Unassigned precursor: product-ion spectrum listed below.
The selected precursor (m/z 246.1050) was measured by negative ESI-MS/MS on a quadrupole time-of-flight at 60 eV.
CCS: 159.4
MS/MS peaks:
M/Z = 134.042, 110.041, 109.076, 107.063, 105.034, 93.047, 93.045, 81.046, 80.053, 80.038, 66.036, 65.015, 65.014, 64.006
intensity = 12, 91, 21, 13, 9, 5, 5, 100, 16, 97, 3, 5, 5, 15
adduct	[M-H]-
neutral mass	247.1121
fragments	110.041 C6H5FN-, 109.076 C6H9N2-, 81.046 C4H5N2-, 80.038 C4H4N2-, 64.006 C3N2-
formula	C13H14FN3O
rdbe	8
smiles	CCCc1cc(C(=O)Nc2ccc(F)cc2)[nH]n1
